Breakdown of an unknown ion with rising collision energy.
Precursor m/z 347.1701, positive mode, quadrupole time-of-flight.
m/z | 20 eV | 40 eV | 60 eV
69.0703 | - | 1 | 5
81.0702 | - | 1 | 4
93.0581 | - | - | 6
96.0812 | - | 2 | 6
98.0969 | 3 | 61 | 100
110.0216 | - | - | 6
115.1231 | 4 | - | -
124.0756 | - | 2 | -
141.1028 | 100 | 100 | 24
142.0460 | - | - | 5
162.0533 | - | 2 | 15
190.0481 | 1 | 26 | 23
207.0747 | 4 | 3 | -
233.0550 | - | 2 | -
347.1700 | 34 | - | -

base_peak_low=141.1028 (C7H13N2O+); base_peak_high=98.0969 (C6H12N+)
Adduct	[M+H]+
Fragments	190.0481 C8H7F3NO+; 162.0533 C7H7F3N+; 141.1028 C7H13N2O+; 98.0969 C6H12N+
Formula	C15H21F3N4O2
Smiles	O=C(NCc1ccc(OCC(F)(F)F)nc1)NCC1CCNCC1
Name	1-[(piperidin-4-yl)methyl]-3-{[6-(2,2,2-trifluoroethoxy)pyridin-3-yl]methyl}urea
